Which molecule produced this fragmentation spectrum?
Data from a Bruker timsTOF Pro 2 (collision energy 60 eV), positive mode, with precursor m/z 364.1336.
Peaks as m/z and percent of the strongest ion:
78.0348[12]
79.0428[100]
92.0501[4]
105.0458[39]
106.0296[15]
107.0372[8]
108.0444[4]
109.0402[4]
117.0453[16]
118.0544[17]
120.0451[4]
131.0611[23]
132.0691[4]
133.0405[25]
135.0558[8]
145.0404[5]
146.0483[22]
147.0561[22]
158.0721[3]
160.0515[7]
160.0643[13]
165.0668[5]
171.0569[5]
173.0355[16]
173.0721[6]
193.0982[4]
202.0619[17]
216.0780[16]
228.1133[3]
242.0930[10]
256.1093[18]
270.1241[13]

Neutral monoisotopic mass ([M+H]+): 364.1336 - 1.0073 = 363.1263 Da
Accurate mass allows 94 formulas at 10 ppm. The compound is C17H21N3O4S (+2.9 ppm, 9 rings plus double bonds).
Observed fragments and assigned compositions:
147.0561 C8H7N2O+, loss of C9H15NO3S
133.0405 C7H5N2O+, loss of C10H17NO3S
131.0611 C8H7N2+, loss of C9H15NO4S
105.0458 C6H5N2+, loss of C11H17NO4S
79.0428 C5H5N+, loss of C12H17N2O4S
Fragment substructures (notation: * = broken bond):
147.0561 *c1coc(-c2cccnc2)n1
79.0428 *c1cccnc1
Spectrum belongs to 2,2-diethyl-4-[2-(pyridin-3-yl)-1,3-oxazole-4-carbonyl]-1lambda6-thiomorpholine-1,1-dione (C17H21N3O4S); structure given as CCC1(CC)CN(C(=O)c2coc(-c3cccnc3)n2)CCS1(=O)=O.
